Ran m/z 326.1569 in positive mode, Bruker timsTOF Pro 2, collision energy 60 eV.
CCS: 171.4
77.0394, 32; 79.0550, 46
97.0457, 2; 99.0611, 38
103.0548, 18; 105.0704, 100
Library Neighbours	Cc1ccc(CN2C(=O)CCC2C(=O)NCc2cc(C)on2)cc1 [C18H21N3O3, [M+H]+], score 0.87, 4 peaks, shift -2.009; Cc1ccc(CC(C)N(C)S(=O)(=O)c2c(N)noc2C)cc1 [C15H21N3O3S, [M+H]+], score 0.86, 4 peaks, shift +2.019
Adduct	[M+H]+
Neutral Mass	325.1489
Candidate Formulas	C12H27N3O3S2 (+0.7 ppm), C17H21F2NO3 (+2.1 ppm), C9H20FN7O5 (-4.2 ppm), C10H24FN7S2 (-6.9 ppm), C15H21ClFN5 (+8.2 ppm); 32 CHNOPSFCl formulas within 10 ppm
Formula	C17H21F2NO3
Groups	carboxylic acid; amide; benzene ring
Smiles	C1(F)(F)CCC(C(=O)N(CCc2ccccc2)CC(=O)O)CC1
